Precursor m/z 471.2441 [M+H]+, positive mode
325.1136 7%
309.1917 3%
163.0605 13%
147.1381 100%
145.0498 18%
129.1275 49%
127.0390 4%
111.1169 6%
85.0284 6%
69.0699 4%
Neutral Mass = 470.2363
Candidate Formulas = C30H31FN2O2 (-0.3 ppm), C20H38O12 (+1.1 ppm), C18H40ClN6O2PS (+1.8 ppm), C14H31F5N8O4 (-4.3 ppm), C20H38ClF2N4O2P (-4.4 ppm); 83 CHNOPSFCl formulas within 5 ppm
Formula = C20H38O12
Fragments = 147.1381 C8H19O2+; 145.0498 C6H9O4+; 129.1275 C8H17O+
Class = Lipids and lipid-like molecules > Fatty Acyls > Fatty acyl glycosides
Smiles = CC(C)CCC(O)CCOC1OC(CO)C(O)C(O)C1OC1OC(CO)C(O)C(O)C1O
Instrument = Orbitrap ID-X
Collision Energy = 15% (normalized)
